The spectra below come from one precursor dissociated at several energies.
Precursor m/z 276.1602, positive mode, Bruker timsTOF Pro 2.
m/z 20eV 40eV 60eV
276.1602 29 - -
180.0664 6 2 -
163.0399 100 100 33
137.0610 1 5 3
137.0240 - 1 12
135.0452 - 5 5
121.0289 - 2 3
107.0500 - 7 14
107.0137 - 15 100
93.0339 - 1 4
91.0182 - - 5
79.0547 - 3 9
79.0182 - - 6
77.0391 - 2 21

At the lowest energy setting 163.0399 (C9H7O3+) is the base peak; at the highest, 107.0137 (C6H3O2+) is.
1. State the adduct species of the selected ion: [M+H]+
2. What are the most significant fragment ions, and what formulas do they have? 163.0399 C9H7O3+; 137.0240 C7H5O3+; 107.0500 C7H7O+; 107.0137 C6H3O2+; 77.0391 C6H5+
3. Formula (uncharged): C16H21NO3
4. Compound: N-[(1-propylcyclopropyl)methyl]-2,3-dihydro-1,4-benzodioxine-5-carboxamide
5. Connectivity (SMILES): CCCC1(CNC(=O)c2cccc3c2OCCO3)CC1
